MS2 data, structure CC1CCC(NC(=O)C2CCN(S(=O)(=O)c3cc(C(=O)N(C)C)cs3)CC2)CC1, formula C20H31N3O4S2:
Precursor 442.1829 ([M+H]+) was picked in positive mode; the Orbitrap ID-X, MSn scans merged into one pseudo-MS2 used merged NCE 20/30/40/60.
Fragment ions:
442.1829[100] C20H32N3O4S2+; 346.0888[11] C13H20N3O4S2+; 329.0622[28] C13H17N2O4S2+; 328.0782[17] C13H18N3O3S2+;
301.0676[40] C12H17N2O3S2+; 287.1425[40] C13H23N2O3S+; 247.0206[21] C8H11N2O3S2+; 217.9942[30] C7H8NO3S2+;
191.0483[14] C6H11N2O3S+; 163.0535[14] C5H11N2O2S+; 114.1273[13] C7H16N+; 112.1117[17] C7H14N+;
84.0807[9] C5H10N+; 82.0650[20] C5H8N+; 72.0443[11] C3H6NO+; 55.0542[18] C4H7+
